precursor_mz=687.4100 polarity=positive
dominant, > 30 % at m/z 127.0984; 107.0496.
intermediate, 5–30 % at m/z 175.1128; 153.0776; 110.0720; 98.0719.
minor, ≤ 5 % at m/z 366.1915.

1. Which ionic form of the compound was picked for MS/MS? [2M+H]+
2. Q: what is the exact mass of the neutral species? 343.2008
3. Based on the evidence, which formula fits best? C18H25N5O2
4. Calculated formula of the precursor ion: C36H51N10O4+
5. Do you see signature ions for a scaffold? 107.0496 = hydroxybenzyl
6. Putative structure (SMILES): CCn1cnnc1CNC(=O)NCc1ccc(OC2CCCC2)cc1
7. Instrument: Bruker timsTOF Pro 2
8. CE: 60 eV
9. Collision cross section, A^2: 263.9
